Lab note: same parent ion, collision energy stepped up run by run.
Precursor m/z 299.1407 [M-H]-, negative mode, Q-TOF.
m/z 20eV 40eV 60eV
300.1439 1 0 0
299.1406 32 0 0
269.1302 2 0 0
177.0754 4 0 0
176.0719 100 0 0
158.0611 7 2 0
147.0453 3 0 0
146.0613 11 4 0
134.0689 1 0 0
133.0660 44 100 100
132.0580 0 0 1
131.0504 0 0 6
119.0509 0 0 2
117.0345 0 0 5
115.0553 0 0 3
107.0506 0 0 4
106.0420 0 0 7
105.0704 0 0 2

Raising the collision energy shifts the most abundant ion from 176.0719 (C10H10NO2-) to 133.0660 (C9H9O-).
1. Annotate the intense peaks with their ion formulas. 176.0719 C10H10NO2-, 146.0613 C9H8NO-, 133.0660 C9H9O-
2. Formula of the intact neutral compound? C17H20N2O3
3. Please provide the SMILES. CCc1noc(C)c1CNC(=O)C1COc2ccccc2C1
4. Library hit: N-[(3-ethyl-5-methyl-1,2-oxazol-4-yl)methyl]-3,4-dihydro-2H-1-benzopyran-3-carboxamide
